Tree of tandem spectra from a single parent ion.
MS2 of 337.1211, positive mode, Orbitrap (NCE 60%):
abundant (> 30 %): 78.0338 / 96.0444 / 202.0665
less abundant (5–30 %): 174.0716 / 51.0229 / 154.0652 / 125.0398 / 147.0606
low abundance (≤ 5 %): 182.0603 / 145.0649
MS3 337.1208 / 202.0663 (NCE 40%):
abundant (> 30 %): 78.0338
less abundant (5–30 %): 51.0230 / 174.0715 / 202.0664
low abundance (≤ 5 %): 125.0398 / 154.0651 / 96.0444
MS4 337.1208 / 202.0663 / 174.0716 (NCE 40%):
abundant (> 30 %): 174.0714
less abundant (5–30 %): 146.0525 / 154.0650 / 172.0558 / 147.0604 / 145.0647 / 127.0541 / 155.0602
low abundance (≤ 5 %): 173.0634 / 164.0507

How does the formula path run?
C17H14FN6O+, minus C5H5N5 gives C12H9FNO+, minus CO gives C11H9FN+
Ion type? [M+H]+
From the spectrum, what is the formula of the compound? C17H13FN6O
Molecular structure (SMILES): Fc1cc(CNc2ncnc3[nH]ncc23)ccc1Oc1cccnc1
